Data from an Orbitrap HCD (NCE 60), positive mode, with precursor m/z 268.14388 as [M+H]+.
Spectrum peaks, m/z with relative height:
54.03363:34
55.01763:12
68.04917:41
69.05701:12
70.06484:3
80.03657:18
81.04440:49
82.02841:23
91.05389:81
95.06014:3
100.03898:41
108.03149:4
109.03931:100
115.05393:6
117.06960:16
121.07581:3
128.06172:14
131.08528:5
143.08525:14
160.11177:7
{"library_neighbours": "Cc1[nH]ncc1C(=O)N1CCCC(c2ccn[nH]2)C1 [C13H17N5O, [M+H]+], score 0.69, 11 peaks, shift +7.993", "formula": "C16H17N3O", "diagnostic_ions": "91.05389 = benzyl/tropylium", "rdbe": "10", "name": "4-(3-benzylpyrrolidine-1-carbonyl)pyridazine", "smiles": "O=C(c1ccnnc1)N1CCC(Cc2ccccc2)C1"}
